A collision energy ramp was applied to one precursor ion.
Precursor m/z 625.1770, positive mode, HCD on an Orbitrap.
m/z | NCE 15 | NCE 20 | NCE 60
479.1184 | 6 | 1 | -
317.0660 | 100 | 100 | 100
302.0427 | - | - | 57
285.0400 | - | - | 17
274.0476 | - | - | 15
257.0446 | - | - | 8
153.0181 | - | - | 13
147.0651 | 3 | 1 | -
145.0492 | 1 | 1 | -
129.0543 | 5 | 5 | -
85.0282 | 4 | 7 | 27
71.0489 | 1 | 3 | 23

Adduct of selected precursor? [M+H]+. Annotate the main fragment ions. 317.0660 C16H13O7+; 302.0427 C15H10O7+; 285.0400 C15H9O6+; 274.0476 C14H10O6+; 153.0181 C7H5O4+; 85.0282 C4H5O2+; 71.0489 C4H7O+. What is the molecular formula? C28H32O16. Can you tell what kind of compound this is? Phenylpropanoids and polyketides > Flavonoids > Flavonoid glycosides. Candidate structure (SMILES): COc1cc(-c2oc3cc(O)cc(O)c3c(=O)c2OC2OC(COC3OC(C)C(O)C(O)C3O)C(O)C(O)C2O)ccc1O.
